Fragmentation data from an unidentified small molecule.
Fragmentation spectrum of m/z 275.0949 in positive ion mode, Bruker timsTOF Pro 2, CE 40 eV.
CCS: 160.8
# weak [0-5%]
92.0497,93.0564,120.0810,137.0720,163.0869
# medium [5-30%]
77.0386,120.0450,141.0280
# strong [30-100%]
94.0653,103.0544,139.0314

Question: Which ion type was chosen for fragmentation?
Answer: [M+H]+
Question: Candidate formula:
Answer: C15H15ClN2O
Question: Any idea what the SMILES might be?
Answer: CC(Nc1cccc(C(N)=O)c1)c1ccccc1Cl
Question: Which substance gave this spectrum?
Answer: 3-{[1-(2-chlorophenyl)ethyl]amino}benzamide
